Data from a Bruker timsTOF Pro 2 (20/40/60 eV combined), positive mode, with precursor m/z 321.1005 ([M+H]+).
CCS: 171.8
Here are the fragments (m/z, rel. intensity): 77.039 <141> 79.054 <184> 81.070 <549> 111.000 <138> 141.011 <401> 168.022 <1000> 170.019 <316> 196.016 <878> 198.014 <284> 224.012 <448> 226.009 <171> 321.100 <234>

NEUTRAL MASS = 320.0928
PRECURSOR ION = C16H18ClN2O3+
FRAGMENTS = 196.016 C9H7ClNO2+, 168.022 C8H7ClNO+, 81.070 C6H9+
DIAGNOSTIC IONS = 77.039 = phenyl
FORMULA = C16H17ClN2O3
RDBE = 9
GROUPS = amide, lactam, benzene ring, aryl chloride
SMILES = O=C(CN1C(=O)COc2ccc(Cl)cc21)NC1CC2CC2C1
